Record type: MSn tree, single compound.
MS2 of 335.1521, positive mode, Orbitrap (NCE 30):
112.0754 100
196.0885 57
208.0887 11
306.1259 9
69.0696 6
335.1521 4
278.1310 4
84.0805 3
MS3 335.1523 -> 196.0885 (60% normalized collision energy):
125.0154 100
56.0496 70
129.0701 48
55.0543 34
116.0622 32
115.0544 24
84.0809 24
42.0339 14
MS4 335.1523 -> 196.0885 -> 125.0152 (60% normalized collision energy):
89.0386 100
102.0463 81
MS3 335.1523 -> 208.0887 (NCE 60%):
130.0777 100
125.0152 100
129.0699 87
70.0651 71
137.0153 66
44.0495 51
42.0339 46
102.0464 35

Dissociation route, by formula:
C18H24ClN2O2+ -(C7H9NO2)-> C11H15ClN+ -(C4H9N)-> C7H6Cl+
C18H24ClN2O2+ -(C6H9NO2)-> C12H15ClN+
{"adduct": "[M+H]+", "formula": "C18H23ClN2O2", "smiles": "CC1(C(=O)N2CCC(c3cccc(Cl)c3)CC2)CCC(=O)NC1", "name": "5-[4-(3-chlorophenyl)piperidine-1-carbonyl]-5-methylpiperidin-2-one"}
